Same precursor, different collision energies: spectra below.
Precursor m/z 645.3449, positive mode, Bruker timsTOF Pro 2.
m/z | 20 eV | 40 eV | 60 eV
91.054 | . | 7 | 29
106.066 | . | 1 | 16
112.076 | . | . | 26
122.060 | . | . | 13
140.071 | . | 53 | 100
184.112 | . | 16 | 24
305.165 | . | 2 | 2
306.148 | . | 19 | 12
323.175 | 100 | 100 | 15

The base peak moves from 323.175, C20H23N2O2+, at the lowest energy to 140.071, C7H10NO2+, at the highest.
- Ion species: [2M+H]+
- What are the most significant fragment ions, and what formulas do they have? 323.175 C20H23N2O2+, 306.148 C20H20NO2+, 184.112 C13H14N+, 140.071 C7H10NO2+, 122.060 C7H8NO+, 112.076 C6H10NO+, 106.066 C7H8N+, 91.054 C7H7+
- Formula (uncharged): C20H22N2O2
- Assigned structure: CC1CC(C(=O)Nc2ccccc2Cc2ccccc2)CC(=O)N1
